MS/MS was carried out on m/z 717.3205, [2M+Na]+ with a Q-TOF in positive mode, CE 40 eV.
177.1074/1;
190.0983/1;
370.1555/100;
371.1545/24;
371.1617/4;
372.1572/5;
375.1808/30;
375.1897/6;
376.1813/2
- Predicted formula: C18H22FN3O3
- Assign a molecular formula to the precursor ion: C36H44F2N6NaO6+
- Please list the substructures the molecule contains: amide; imide; urea; benzene ring; aryl fluoride
- State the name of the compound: N-[cyclopentyl(4-fluorophenyl)methyl]-2-(2,4-dioxo-1,3-diazinan-1-yl)acetamide
- Give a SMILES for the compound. O=C1CCN(CC(=O)NC(c2ccc(F)cc2)C2CCCC2)C(=O)N1
